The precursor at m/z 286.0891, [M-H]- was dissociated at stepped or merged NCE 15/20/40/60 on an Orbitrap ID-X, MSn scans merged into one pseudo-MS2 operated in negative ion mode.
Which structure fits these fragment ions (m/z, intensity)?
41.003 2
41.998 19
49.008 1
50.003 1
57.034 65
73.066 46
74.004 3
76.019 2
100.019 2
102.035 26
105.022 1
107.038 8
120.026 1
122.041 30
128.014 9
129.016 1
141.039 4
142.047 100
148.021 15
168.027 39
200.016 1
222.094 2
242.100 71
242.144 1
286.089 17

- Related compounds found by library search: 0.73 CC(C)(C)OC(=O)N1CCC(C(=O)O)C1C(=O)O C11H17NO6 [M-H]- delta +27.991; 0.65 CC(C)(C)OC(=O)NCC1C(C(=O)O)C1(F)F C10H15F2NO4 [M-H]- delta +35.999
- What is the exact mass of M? 287.0969
- Chemical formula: C13H15F2NO4
- Determine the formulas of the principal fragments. 242.100 C12H14F2NO2-; 168.027 C8H4F2NO-; 142.047 C7H6F2N-; 73.066 C4H9O-; 57.034 C3H5O-
- Key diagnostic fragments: 41.998 = cyanate
- Index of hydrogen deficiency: 6
- What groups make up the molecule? carboxylic acid; carbamate; benzene ring
- Any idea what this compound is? 2-(4-((tert-Butoxycarbonyl)amino)phenyl)-2,2-difluoroacetic acid
- Compound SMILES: FC(F)(C(=O)O)c1ccc(NC(=O)OC(C)(C)C)cc1
